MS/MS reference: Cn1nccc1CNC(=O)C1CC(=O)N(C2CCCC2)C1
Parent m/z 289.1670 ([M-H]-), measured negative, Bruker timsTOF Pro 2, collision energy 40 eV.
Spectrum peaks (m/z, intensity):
81.0458  9, 82.0295  3, 96.0094  19, 98.0245  7, 110.0240  4, 138.0923  10, 150.0921  5, 152.1086  4, 164.0490  4, 164.0831  50, 166.0873  11, 174.0681  6, 178.0879  10, 178.0978  5, 191.0701  13, 192.0780  100
